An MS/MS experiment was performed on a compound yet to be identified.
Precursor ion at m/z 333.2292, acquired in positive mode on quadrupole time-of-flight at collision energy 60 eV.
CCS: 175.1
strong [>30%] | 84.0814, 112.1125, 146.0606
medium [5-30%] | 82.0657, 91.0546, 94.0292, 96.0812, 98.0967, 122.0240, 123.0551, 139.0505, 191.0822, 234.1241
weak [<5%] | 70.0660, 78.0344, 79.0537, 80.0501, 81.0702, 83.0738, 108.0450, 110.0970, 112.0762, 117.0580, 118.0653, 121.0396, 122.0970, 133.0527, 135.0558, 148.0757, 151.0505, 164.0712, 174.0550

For [M+H]+ the neutral molecule weighs 333.2292 - 1.0073 = 332.2219.
Exam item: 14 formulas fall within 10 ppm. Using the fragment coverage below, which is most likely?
C11H28N10S 0.0 ppm, 65%
C18H28N4O2 +2.1 ppm, 100%
C13H29ClN8 +4.7 ppm, 95%
C11H25FN10O +6.7 ppm, 66%
C13H26F2N8 -8.8 ppm, 58%
The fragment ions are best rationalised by C18H28N4O2 (delta +2.1 ppm, RDBE 7).
Breaking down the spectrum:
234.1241 C12H16N3O2+, loss of C6H13N
191.0822 C10H11N2O2+, loss of C8H18N2
146.0606 C9H8NO+, loss of C9H21N3O
139.0505 C6H7N2O2+, loss of C12H22N2
122.0240 C6H4NO2+, loss of C12H25N3
112.1125 C7H14N+, loss of C11H15N3O2
96.0812 C6H10N+, loss of C12H19N3O2
94.0292 C5H4NO+, loss of C13H25N3O
84.0814 C5H10N+, loss of C13H19N3O2; tetrahydropyridinium (piperidine type)
The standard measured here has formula C18H28N4O2 and structure CN1CCCC1CCN1CCC(Oc2ccnc(C(N)=O)c2)CC1.
